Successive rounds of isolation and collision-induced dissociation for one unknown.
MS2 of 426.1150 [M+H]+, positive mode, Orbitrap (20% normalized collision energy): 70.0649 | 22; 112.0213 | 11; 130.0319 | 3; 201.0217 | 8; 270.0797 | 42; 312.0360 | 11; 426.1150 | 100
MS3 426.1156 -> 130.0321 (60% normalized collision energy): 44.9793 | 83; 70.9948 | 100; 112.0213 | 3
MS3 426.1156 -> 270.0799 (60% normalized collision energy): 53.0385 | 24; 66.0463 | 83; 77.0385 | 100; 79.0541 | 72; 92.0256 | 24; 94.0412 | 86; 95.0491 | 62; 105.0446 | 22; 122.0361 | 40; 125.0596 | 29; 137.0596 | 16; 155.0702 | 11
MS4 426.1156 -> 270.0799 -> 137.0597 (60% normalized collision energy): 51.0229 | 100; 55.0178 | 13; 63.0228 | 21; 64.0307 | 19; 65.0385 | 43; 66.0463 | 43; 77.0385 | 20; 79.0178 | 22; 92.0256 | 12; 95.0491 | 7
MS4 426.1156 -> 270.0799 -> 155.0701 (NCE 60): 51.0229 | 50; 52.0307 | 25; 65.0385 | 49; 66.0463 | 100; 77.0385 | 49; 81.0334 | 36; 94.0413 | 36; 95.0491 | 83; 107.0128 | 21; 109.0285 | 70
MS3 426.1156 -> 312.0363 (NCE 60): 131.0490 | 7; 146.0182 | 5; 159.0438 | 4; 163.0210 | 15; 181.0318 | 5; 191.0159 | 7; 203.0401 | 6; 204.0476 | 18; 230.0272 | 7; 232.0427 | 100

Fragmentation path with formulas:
C18H24N3O5S2+ -(C6H8N2OS)-> C12H16NO4S+ -(C4H7NO2S)-> C8H9O2+
Question: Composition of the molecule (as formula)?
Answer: C18H23N3O5S2
Question: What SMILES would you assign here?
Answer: COc1ccc(S(=O)(=O)N2CCCC2C(=O)NCc2csc(C)n2)cc1OC
Question: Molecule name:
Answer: 1-[(3,4-DIMETHOXYPHENYL)SULFONYL]-N-[(2-METHYL-1,3-THIAZOL-4-YL)METHYL]PROLINAMIDE
